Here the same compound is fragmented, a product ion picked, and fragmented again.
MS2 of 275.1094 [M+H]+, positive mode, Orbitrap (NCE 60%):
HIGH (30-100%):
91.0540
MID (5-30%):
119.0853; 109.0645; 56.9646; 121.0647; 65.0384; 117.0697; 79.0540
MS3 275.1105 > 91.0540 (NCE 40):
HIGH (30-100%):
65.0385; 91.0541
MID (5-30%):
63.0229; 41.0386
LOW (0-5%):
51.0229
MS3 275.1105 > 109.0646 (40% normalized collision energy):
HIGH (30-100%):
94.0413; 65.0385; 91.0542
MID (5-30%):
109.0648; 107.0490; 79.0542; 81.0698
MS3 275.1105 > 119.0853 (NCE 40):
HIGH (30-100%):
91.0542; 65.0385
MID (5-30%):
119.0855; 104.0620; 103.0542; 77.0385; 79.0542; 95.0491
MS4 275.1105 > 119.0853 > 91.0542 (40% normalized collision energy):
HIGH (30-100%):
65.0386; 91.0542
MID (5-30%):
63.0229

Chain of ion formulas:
C16H19O2S+ -(C9H12O2S)-> C7H7+
C16H19O2S+ -(C7H8O2S)-> C9H11+ -(C2H4)-> C7H7+
FORMULA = C16H18O2S
SMILES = Cc1ccc(S(=O)(=O)c2c(C)cc(C)cc2C)cc1
